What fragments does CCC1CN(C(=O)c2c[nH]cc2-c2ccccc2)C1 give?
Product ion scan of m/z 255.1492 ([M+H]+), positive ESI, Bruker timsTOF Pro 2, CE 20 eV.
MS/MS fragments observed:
    69.0704, 0.06
    86.0969, 0.11
    112.0766, 0.13
    170.0610, 0.99
    255.1498, 1.00
Collision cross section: 159.9
